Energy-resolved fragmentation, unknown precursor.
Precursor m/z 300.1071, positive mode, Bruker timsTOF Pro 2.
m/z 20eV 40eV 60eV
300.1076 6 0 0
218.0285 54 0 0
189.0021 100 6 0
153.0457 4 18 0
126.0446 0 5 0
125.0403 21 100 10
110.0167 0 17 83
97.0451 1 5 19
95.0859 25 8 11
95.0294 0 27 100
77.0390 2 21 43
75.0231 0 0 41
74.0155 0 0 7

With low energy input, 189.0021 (C7H6FO3S+) is the prominent product ion; with high energy input, 95.0294 (C6H4F+) is.
Precursor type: [M+H-H2O]+
Write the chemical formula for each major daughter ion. 218.0285 C8H9FNO3S+, 189.0021 C7H6FO3S+, 153.0457 C4H11NO3S+, 125.0403 C7H6FO+, 110.0167 C6H3FO+, 97.0451 C6H6F+, 95.0859 C7H11+, 95.0294 C6H4F+
Which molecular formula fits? C14H20FNO4S
SMILES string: c1(F)ccc(S(=O)(=O)NCC2CCCCC2O)cc1OC
Proper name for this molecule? 4-fluoro-N-{[(1S,2R)-2-hydroxycyclohexyl]methyl}-3-methoxybenzene-1-sulfonamide
